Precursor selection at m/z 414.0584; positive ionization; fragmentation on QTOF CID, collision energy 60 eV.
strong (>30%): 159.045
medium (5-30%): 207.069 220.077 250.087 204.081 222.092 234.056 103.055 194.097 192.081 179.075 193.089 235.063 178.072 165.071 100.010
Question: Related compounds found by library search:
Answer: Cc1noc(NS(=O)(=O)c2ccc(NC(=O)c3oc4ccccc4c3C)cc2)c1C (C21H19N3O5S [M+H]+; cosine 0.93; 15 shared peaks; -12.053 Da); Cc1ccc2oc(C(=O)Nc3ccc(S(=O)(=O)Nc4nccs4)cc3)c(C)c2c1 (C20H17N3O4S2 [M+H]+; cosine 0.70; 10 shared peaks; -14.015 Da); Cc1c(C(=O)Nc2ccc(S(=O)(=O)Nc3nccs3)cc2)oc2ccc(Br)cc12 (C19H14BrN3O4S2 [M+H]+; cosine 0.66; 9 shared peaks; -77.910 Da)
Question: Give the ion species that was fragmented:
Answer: [M+H]+
Question: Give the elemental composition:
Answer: C19H15N3O4S2
Question: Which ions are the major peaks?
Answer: 250.087 C16H12NO2+, 222.092 C15H12NO+, 220.077 C15H10NO+, 204.081 C15H10N+, 159.045 C10H7O2+
Question: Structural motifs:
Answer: amide, sulfonamide, benzene ring, furan, thiazole
Question: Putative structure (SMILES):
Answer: c1(S(=O)(=O)Nc2nccs2)ccc(NC(=O)c2oc3ccccc3c2C)cc1
